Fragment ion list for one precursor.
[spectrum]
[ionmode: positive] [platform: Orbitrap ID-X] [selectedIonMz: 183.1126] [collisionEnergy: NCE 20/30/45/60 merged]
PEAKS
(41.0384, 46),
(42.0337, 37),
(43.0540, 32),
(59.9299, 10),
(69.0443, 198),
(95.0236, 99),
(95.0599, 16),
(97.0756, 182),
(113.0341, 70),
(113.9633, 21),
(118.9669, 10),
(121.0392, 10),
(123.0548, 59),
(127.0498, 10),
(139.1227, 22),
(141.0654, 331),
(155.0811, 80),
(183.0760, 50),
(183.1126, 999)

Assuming [M+H]+, subtracting the adduct gives 183.1126 - 1.0073 = 182.1053 Da for the neutral.
Within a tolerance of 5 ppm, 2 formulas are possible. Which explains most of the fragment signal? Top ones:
C9H14N2O2 -1.1 ppm, 96%
C4H15ClN6 +3.6 ppm, 3%
m/z 97.0756: C5H9N2+ (C9H14N2O2); unassigned (C4H15ClN6).
On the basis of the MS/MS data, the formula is C9H14N2O2 (-1.1 ppm; 4 rings and double bonds).
Consistent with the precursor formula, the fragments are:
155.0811 C7H11N2O2+, loss of ethylene (C2H4)
141.0654 C6H9N2O2+, loss of propene (C3H6)
123.0548 C6H7N2O+, loss of C3H8O
113.0341 C4H5N2O2+, loss of C5H10
97.0756 C5H9N2+, loss of C4H6O2
95.0236 C4H3N2O+, loss of C5H12O
69.0443 C3H5N2+, loss of C6H10O2
43.0540 C3H7+, loss of C6H8N2O2
41.0384 C3H5+, loss of C6H10N2O2
These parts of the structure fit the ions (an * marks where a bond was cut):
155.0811 *n1cc(C(=O)O)c(C(C)C)n1
141.0654 *c1nn(CC)cc1C(=O)O
123.0548 *C(=O)c1cn(CC)nc1*
113.0341 *c1nn(*)cc1C(=O)O
Solution: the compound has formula C9H14N2O2 and SMILES CCn1cc(C(=O)O)c(C(C)C)n1.
